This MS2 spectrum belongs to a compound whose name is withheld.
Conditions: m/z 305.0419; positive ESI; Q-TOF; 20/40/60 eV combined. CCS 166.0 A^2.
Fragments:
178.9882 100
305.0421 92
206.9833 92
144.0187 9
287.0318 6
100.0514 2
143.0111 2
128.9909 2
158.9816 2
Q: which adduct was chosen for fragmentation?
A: [M+H]+
Q: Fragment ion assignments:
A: 287.0318 C11H7ClF3N4+, 206.9833 C8H3ClF3O+, 178.9882 C7H3ClF3+
Q: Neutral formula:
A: C11H8ClF3N4O
Q: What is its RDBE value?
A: 8
Q: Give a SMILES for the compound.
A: c1c(Cl)cc(C(=O)Nc2nncn2C)cc1C(F)(F)F
